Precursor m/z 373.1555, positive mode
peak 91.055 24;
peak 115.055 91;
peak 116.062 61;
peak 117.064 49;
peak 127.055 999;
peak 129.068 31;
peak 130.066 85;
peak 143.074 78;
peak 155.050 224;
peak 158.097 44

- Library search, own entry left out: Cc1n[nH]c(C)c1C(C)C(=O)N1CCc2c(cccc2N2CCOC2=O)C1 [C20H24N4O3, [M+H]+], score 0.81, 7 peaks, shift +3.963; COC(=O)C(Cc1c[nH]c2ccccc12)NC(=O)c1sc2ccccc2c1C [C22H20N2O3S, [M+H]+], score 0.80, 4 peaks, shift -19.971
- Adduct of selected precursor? [M+H]+
- Possible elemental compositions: C23H20N2O3 (+2.2 ppm), C13H18F6N6 (-4.0 ppm), C13H26F2N4O2S2 (+4.6 ppm), C19H16N8O (+9.4 ppm); 98 CHNOPSFCl formulas within 10 ppm
- Assigned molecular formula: C23H20N2O3
- Peak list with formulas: 155.050 C11H7O+; 127.055 C10H7+; 115.055 C9H7+
- Signature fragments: 91.055 = benzyl/tropylium
- Which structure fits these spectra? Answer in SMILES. O=C(c1cccc2ccccc12)N1CCc2c(cccc2N2CCOC2=O)C1
- Identify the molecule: 3-[2-(naphthalene-1-carbonyl)-1,2,3,4-tetrahydroisoquinolin-5-yl]-1,3-oxazolidin-2-one
- Instrument: Bruker timsTOF Pro 2
- Energy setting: 60 eV
- Collision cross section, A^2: 188.1
